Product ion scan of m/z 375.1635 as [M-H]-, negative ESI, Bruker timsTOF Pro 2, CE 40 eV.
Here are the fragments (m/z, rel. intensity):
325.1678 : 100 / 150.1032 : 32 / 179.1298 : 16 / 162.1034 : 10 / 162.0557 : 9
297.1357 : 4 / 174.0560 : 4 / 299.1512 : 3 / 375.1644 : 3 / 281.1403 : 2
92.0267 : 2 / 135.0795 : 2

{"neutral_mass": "376.1711", "precursor_ion": "C19H21F2N4O2-", "fragments": "325.1678 C18H21N4O2-, 179.1298 C9H15N4-, 162.1034 C9H12N3-, 162.0557 C9H8NO2-, 150.1032 C8H12N3-", "formula": "C19H22F2N4O2", "rdbe": "10", "groups": "amide; benzene ring; piperidine", "smiles": "CCc1nc(C2CCN(C(=O)c3ccc(OC4CC4(F)F)cc3)CC2)n[nH]1", "name": "1-[4-(2,2-difluorocyclopropoxy)benzoyl]-4-(5-ethyl-1H-1,2,4-triazol-3-yl)piperidine"}
